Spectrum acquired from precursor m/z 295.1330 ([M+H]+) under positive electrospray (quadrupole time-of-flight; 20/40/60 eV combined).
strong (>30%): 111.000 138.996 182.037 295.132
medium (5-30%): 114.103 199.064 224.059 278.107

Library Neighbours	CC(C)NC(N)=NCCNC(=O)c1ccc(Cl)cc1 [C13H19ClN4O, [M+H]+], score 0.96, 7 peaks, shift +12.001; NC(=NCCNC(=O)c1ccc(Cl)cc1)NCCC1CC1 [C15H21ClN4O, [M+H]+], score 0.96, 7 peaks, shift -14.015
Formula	C14H19ClN4O
Smiles	c1(Cl)ccc(C(=O)NCCN=C(N)NCC2CC2)cc1
